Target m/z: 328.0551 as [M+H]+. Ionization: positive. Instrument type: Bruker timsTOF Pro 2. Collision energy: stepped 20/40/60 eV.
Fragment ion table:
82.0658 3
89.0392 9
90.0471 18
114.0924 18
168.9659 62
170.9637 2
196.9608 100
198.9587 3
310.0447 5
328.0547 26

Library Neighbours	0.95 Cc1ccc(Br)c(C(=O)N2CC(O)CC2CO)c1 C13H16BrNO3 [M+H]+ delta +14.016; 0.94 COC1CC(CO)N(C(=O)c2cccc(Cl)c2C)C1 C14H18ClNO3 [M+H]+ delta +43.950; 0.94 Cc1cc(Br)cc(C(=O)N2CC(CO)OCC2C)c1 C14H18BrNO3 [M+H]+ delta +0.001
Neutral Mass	327.0470
Formula	C14H18BrNO3
Fragments	196.9608 C8H6BrO+; 168.9659 C7H6Br+; 114.0924 C6H12NO+
Smiles	C(O)C1CC(OC)CN1C(=O)c1cccc(Br)c1C
